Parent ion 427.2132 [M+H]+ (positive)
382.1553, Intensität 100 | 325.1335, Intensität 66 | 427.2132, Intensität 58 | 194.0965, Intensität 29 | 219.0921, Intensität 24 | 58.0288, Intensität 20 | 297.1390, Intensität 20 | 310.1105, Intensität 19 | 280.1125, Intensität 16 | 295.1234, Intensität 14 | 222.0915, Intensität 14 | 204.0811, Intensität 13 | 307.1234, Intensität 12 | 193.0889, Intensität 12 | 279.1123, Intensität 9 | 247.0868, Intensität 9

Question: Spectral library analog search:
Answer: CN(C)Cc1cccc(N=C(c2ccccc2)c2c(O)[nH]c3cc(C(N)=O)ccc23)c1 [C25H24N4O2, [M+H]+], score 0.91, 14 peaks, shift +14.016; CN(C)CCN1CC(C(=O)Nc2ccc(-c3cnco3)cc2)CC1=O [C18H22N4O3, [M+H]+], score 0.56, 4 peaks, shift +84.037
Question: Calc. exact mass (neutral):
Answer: 426.2056
Question: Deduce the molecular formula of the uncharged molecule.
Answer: C26H26N4O2
Question: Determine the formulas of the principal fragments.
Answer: 382.1553 C24H20N3O2+, 325.1335 C22H17N2O+, 219.0921 C15H11N2+, 194.0965 C14H12N+, 58.0288 C2H4NO+
Question: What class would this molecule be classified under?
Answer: Organoheterocyclic compounds > Indoles and derivatives > Indolecarboxylic acids and derivatives
Question: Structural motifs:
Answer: amide, tertiary amine, benzene ring, indole
Question: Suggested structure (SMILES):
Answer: CNC(=O)c1ccc2c(C(=Nc3cccc(CN(C)C)c3)c3ccccc3)c(O)[nH]c2c1
Question: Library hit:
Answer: MEK inhibitor
Question: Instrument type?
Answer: Orbitrap ID-X
Question: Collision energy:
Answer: stepped or merged NCE 20/30/60
